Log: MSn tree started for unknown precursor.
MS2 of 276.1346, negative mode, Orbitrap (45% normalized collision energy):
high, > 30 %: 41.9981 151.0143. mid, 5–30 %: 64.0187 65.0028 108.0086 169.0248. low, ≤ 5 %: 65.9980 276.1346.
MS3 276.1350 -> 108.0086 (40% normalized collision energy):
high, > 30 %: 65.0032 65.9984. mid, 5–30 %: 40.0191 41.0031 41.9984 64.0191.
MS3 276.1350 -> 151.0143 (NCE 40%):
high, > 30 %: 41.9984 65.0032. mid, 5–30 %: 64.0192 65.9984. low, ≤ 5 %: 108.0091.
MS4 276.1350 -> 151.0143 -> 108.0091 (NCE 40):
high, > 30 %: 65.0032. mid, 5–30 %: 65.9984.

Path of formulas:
C14H18N3O3- -(C9H16N2O)-> C5H2NO2-
C14H18N3O3- -(C8H15N)-> C6H3N2O3- -(CHNO)-> C5H2NO2-
Which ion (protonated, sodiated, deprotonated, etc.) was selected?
[M-H]-
Give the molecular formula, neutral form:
C14H19N3O3
Canonical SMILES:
C12CN(C(=O)Cc3cc(=O)[nH]c(=O)[nH]3)CC1CC2(C)C
